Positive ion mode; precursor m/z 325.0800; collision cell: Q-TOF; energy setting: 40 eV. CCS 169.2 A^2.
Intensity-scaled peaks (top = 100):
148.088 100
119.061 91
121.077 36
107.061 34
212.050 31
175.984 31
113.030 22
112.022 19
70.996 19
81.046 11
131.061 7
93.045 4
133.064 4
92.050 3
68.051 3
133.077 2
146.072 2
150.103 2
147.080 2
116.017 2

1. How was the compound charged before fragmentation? [M+H]+
2. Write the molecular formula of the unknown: C13H16N4O2S2
3. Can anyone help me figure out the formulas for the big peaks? 212.050 C8H10N3O2S+, 148.088 C8H10N3+, 121.077 C7H9N2+, 119.061 C7H7N2+, 107.061 C6H7N2+
4. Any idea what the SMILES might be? c1nccnc1C1CCN(S(=O)(=O)c2sc(C)nc2C)C1
5. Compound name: 2-{1-[(2,4-dimethyl-1,3-thiazol-5-yl)sulfonyl]pyrrolidin-3-yl}pyrazine
